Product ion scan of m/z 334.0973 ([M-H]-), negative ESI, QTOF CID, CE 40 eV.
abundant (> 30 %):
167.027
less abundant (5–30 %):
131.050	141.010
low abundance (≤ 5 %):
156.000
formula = C16H18ClN3O3
name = 2-(9-chloro-3,4-dihydro-2H-1,5-benzodioxepin-7-yl)-N-(1,3-dimethyl-1H-pyrazol-5-yl)acetamide
smiles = Cc1cc(NC(=O)Cc2cc(Cl)c3c(c2)OCCCO3)n(C)n1
